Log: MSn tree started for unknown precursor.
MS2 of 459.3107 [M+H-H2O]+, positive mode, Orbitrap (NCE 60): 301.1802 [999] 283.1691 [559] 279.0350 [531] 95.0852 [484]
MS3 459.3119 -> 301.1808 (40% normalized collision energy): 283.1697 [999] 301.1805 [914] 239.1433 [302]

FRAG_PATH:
C28H43O5+ -(C9H18O2)-> C19H25O3+
Predicted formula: C28H44O6. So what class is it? Bile acids, alcohols and derivatives. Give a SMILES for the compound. C=C(CC(O)C(C)(O)C1CCC2(O)C3=CC(=O)C4CC(O)C(O)CC4(C)C3CCC12C)C(C)C. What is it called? Ergosta-7,24(28)-dien-6-one, 2,3,14,20,22-pentahydroxy-, (2beta,3beta,5beta,22R)-.
